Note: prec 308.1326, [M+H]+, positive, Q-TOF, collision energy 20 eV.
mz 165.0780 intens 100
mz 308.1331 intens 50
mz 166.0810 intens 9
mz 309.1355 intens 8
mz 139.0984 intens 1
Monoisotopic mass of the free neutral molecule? 307.1245
Formulas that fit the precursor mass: C14H15F2N5O (+2.8 ppm), C14H23F2NS2 (+4.3 ppm), C12H21NO8 (-4.5 ppm), C9H18FN7O2S (+8.6 ppm); 29 CHNOPSFCl formulas within 10 ppm
Predicted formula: C14H15F2N5O
Main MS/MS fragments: 165.0780 C7H9N4O+
What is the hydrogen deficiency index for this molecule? 9
Candidate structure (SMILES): CN(C)c1ncncc1NC(=O)NCc1cc(F)ccc1F
Assigned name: 1-[(2,5-difluorophenyl)methyl]-3-[4-(dimethylamino)pyrimidin-5-yl]urea
